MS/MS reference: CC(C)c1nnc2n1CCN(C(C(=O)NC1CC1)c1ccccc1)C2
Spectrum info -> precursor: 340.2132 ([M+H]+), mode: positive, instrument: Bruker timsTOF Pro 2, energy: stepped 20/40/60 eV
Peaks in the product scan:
91.0547[6];
103.0546[4];
104.0597[3];
124.0874[5];
128.0626[4];
129.0705[6];
130.0678[3];
138.1035[4];
139.1088[2];
146.0971[10];
151.0987[7];
165.1145[13];
166.1219[20];
229.1452[4];
255.1615[7];
340.2156[100]
